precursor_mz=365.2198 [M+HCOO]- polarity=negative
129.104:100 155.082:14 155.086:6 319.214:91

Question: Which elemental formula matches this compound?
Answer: C17H28N4O2
Question: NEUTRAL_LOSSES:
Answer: CH2O2 (formic acid from the adduct) to 319.214
Question: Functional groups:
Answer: amide; tertiary amine; urea; benzene ring
Question: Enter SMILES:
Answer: CC(C)C(=O)NCCNC(=O)NC(CN(C)C)c1ccccc1
Question: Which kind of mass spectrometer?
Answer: Bruker timsTOF Pro 2
Question: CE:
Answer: stepped 20/40/60 eV
Question: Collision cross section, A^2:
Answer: 194.9
